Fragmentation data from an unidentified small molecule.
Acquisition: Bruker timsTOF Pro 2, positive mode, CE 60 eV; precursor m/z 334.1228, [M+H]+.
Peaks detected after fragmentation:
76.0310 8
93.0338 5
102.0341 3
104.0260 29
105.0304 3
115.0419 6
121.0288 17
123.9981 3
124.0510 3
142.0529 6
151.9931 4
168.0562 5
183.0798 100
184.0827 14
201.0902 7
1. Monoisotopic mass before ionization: 333.1147
2. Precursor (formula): C16H20N3O3S+
3. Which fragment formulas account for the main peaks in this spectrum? 168.0562 C10H6N3+; 104.0260 C5H2N3+; 76.0310 C6H4+
4. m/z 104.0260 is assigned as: C5H2N3+
5. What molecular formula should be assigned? C16H19N3O3S
6. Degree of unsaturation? 9
7. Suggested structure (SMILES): Cc1cc(NC(=O)c2ccc(S(=O)(=O)C3CCCC3)cc2)[nH]n1
8. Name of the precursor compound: 4-(cyclopentanesulfonyl)-N-(3-methyl-1H-pyrazol-5-yl)benzamide
